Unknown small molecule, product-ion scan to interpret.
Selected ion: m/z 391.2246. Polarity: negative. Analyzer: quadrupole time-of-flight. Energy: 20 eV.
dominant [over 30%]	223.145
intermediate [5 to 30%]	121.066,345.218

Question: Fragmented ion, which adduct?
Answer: [M+HCOO]-
Question: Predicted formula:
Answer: C20H30N2O3
Question: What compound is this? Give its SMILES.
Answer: c1c(OCCC(=O)NC2(C(N)=O)CCC(C)(C)CC2)ccc(C)c1C
